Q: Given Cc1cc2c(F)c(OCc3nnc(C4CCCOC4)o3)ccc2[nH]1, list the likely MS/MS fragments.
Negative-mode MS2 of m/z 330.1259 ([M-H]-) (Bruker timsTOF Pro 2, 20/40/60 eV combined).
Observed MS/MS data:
Mass & abundance \\
162.0358 & 54 \\
163.0437 & 999 \\
183.0568 & 144 \\
310.1207 & 291 \\
CCS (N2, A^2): 168.3
